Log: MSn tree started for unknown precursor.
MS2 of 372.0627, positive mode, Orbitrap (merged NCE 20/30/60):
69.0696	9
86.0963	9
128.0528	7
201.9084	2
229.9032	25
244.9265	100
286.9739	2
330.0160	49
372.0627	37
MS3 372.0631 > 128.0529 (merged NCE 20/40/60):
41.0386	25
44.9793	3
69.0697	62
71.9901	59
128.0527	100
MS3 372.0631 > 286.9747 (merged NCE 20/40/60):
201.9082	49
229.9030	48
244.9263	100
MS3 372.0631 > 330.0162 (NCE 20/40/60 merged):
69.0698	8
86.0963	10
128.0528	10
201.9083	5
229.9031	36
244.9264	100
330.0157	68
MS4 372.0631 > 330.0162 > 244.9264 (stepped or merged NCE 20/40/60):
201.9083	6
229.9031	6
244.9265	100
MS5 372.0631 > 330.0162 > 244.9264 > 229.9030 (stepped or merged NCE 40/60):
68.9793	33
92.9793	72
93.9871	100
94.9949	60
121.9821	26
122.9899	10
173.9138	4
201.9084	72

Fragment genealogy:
C16H23BrNO2S+ -(C10H13BrO2)-> C6H10NS+
C16H23BrNO2S+ -(C5H11N)-> C11H12BrO2S+
C16H23BrNO2S+ -(C3H6)-> C13H17BrNO2S+ -(C5H11N)-> C8H6BrO2S+ -(CH3)-> C7H3BrO2S+
1. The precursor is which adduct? [M+H]+
2. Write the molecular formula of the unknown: C16H22BrNO2S
3. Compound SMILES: COc1cc(C(=S)N2CCCCC2)cc(Br)c1OC(C)C
